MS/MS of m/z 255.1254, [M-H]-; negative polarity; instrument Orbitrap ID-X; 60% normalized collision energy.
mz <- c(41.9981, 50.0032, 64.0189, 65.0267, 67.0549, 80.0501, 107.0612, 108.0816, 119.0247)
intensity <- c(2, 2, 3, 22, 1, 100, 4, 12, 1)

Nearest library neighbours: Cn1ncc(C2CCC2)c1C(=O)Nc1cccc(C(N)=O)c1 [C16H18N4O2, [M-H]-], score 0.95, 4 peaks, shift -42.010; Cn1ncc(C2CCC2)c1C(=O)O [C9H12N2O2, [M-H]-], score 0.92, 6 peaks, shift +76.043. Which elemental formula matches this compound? C14H16N4O. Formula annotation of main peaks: 107.0612 C6H7N2-, 80.0501 C5H6N-, 65.0267 C4H3N-. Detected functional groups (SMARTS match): amide; pyridine; pyrazole. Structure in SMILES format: N(C(=O)c1c(C2CCC2)cnn1C)c1ccncc1. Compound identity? 4-cyclobutyl-1-methyl-N-(pyridin-4-yl)-1H-pyrazole-5-carboxamide.
